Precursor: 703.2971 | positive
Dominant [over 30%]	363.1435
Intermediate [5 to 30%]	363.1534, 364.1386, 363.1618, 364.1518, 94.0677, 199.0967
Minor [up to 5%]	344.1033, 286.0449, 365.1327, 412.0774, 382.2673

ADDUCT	[2M+Na]+
FORMULA	C18H20N4O3
PRECURSOR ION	C36H40N8NaO6+
SMILES	C1COCC(c2nnc(C)o2)N1C(=O)Cc1c[nH]c2c(C)cccc12
INSTRUMENT	Bruker timsTOF Pro 2
COLLISION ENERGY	60 eV
CCS	251.9
